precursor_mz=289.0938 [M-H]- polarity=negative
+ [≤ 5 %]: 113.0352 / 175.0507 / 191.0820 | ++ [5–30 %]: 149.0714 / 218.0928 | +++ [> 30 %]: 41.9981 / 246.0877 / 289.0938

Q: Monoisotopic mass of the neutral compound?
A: 290.1015
Q: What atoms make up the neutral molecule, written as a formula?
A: C13H14N4O4
Q: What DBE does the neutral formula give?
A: 9
Q: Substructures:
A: amide; imide; urea; benzene ring
Q: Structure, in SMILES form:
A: CC(=O)Nc1ccc(NC(=O)CN2CC(=O)NC2=O)cc1
Q: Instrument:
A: Orbitrap ID-X
Q: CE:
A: NCE 20
